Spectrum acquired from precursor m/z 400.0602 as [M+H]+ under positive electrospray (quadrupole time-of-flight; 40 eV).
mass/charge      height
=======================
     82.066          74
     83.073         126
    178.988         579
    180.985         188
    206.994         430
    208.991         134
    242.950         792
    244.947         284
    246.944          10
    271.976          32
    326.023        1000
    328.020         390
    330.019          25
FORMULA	C15H17ClF3NO4S
SMILES	CCOC(=O)C1CCCCN1S(=O)(=O)c1ccc(Cl)c(C(F)(F)F)c1
